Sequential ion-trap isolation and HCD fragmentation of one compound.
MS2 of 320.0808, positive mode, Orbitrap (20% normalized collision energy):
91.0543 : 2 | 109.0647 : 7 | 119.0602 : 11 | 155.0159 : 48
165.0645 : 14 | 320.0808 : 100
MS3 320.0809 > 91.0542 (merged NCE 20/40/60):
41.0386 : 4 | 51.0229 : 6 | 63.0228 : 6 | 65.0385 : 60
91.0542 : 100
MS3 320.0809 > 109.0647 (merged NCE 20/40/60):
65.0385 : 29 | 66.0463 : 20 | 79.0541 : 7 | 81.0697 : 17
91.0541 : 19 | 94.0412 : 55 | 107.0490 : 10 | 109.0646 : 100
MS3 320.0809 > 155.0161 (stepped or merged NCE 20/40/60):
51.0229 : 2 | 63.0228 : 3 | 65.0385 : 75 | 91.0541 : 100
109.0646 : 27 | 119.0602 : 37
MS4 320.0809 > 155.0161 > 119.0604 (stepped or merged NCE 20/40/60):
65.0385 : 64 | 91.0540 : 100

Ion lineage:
C13H14N5O3S+ -(C6H7N5O3S)-> C7H7+
C13H14N5O3S+ -(C6H7N5O)-> C7H7O2S+
Question: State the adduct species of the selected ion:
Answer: [M+H]+
Question: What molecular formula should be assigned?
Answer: C13H13N5O3S
Question: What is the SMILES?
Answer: Cc1ccc(S(=O)(=O)Nc2nc3nc(C)cc(=O)n3[nH]2)cc1
